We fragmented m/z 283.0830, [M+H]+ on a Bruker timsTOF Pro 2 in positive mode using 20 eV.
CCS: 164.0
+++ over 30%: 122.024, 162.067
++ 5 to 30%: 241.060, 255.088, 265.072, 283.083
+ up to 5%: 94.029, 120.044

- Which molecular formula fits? C14H10N4O3
- What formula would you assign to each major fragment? 265.072 C14H9N4O2+, 255.088 C13H11N4O2+, 162.067 C8H8N3O+, 122.024 C6H4NO2+
- How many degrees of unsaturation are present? 12
- Report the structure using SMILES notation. O=C(Nc1ccc(-c2nnco2)cc1)c1cccnc1O
- Which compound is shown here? 2-hydroxy-N-[4-(1,3,4-oxadiazol-2-yl)phenyl]pyridine-3-carboxamide
